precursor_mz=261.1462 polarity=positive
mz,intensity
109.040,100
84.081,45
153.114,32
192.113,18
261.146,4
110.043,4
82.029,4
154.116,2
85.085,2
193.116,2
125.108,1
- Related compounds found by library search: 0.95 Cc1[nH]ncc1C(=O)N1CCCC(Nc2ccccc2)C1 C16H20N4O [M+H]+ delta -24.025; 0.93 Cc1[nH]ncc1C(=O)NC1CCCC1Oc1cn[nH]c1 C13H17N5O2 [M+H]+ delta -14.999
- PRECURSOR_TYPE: [M+H]+
- Determine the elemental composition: C12H16N6O
- Major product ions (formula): 153.114 C7H13N4+, 109.040 C5H5N2O+, 84.081 C5H10N+
- Any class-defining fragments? 84.081 = tetrahydropyridinium (piperidine type)
- Putative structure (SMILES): Cc1[nH]ncc1C(=O)N1CCCC(n2ccnn2)C1
- Which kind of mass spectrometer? Bruker timsTOF Pro 2
- Energy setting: stepped 20/40/60 eV
- CCS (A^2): 156.6
